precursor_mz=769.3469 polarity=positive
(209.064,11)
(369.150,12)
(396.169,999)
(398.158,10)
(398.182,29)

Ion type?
[2M+Na]+
What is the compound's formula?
C23H23N3O2
Annotate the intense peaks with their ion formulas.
396.169 C23H23N3NaO2+
Instrument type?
Bruker timsTOF Pro 2
Energy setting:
20/40/60 eV combined
CCS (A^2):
271.9
